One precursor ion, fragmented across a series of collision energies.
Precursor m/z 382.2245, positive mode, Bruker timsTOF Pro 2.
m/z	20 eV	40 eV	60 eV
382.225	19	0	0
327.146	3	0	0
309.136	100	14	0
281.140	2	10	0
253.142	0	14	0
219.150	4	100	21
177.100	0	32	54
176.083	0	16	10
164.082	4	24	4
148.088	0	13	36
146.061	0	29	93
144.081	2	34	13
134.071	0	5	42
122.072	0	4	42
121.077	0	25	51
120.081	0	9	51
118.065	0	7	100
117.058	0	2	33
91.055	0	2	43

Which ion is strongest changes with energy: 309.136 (C17H17N4O2+) at the low end, 118.065 (C8H8N+) at the high end.
So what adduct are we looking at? [M+H]+
Assign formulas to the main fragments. 309.136 C17H17N4O2+, 219.150 C13H19N2O+, 176.083 C9H10N3O+, 164.082 C8H10N3O+, 148.088 C8H10N3+, 146.061 C9H8NO+, 144.081 C10H10N+, 134.071 C7H8N3+
Which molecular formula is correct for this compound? C21H27N5O2
Annotated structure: c1(NCc2cc(-c3cnn(C)c3C)no2)ccc(C)c(C(=O)N(C)C(C)C)c1
